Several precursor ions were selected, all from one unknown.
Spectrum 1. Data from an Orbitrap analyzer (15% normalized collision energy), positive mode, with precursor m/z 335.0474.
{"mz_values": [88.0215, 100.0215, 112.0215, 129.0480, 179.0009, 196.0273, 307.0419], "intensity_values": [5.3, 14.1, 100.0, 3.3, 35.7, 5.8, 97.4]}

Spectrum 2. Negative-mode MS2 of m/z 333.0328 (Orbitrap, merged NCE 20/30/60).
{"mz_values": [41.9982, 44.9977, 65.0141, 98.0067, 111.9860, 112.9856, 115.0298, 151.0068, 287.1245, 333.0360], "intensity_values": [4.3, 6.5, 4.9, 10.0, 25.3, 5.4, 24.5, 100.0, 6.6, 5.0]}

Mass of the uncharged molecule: 334.0401 from 335.0474 as [M+H]+, 334.0401 from 333.0328 as [M-H]-.
- Based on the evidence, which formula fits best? C13H11ClN6OS
- Assign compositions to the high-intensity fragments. from the [M+H]+ precursor, 129.0480 C5H9N2S+; 112.0215 C5H6NS+; 100.0215 C4H6NS+
- Proposed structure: c1cc(-n2cnnn2)cc(Cl)c1C(=O)NCc1cnc(C)s1
